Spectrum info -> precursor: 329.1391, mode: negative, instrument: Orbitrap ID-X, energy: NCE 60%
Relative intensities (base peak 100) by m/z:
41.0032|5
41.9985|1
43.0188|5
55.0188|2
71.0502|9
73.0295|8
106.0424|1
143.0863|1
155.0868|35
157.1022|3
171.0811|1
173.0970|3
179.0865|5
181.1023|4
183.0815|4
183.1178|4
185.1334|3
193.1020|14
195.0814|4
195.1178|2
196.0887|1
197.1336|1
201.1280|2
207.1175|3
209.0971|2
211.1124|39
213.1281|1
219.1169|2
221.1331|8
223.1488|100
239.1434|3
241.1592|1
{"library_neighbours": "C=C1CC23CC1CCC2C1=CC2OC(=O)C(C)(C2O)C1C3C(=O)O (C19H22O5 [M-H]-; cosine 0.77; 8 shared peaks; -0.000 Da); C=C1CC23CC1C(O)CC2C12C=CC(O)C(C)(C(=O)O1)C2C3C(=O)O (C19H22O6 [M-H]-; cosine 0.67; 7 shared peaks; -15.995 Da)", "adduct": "[M-H]-", "candidate_formulas": "C19H22O5 (-1.1 ppm), C13H23N4O4P (+2.1 ppm), C12H25ClF2N4S (+2.2 ppm), C12H19F5N4O (-4.6 ppm); 26 CHNOPSFCl formulas within 5 ppm", "formula": "C19H22O5", "class": "Lipids and lipid-like molecules > Prenol lipids > Diterpenoids", "np_class": "Terpenoids / Diterpenoids", "groups": "carboxylic acid; lactone; alcohol", "smiles": "C=C1CC23CC1CCC2C12C=CC(O)C(C)(C(=O)O1)C2C3C(=O)O", "name": "Gibberellin A7", "reported_from": "Fusarium fujikuroi, Pseudotsuga menziesii"}
